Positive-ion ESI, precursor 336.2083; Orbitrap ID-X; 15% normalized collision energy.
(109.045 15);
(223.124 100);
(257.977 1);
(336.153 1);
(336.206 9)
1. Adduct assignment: [M+H]+
2. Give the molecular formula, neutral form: C18H26FN3O2
3. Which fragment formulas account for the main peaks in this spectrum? 223.124 C12H16FN2O+, 109.045 C7H6F+
4. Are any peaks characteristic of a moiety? 109.045 = fluorobenzyl
5. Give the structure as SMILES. CCC(CC)NC(=O)NCC1CC(=O)N(Cc2ccc(F)cc2)C1
